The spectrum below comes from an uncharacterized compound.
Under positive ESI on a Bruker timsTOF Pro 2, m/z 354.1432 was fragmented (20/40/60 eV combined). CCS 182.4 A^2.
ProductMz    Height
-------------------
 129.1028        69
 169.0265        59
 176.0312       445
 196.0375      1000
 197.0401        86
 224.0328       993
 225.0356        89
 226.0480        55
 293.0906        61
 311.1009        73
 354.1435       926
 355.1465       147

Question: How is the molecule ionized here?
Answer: [M+H]+
Question: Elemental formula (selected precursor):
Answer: C17H19F3N3O2+
Question: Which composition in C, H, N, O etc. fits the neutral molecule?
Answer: C17H18F3N3O2
Question: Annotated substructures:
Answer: amide, alcohol, tertiary amine, benzene ring, pyridine, piperazine, trifluoromethyl
Question: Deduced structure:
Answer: O=C(c1cnc2ccccc2c1C(F)(F)F)N1CCN(CCO)CC1
